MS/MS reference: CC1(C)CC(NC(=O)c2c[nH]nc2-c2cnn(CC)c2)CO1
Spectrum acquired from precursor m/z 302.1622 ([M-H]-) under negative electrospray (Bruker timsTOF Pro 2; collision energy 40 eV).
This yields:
productMz = 105.034 i = 32, productMz = 106.041 i = 31 assignment = C5H4N3-, productMz = 120.057 i = 10 assignment = C6H6N3-, productMz = 131.036 i = 18 assignment = C6H3N4-, productMz = 132.045 i = 28, productMz = 134.072 i = 18 assignment = C7H8N3-, productMz = 161.083 i = 100 assignment = C8H9N4-, productMz = 220.109 i = 24
Collision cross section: 183.2
